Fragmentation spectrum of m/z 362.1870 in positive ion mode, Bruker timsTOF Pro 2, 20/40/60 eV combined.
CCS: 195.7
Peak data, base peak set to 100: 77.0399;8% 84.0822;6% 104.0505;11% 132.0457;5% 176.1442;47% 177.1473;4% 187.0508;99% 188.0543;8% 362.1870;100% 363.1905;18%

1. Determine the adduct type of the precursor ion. [M+H]+
2. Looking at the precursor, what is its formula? C22H24N3O2+
3. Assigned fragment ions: 187.0508 C10H7N2O2+; 176.1442 C12H18N+; 84.0822 C5H10N+; 77.0399 C6H5+
4. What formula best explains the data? C22H23N3O2
5. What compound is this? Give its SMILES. Cc1ccccc1C1CCN(C(=O)c2nn(-c3ccccc3)cc2O)CC1
6. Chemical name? 3-[4-(2-methylphenyl)piperidine-1-carbonyl]-1-phenyl-1H-pyrazol-4-ol
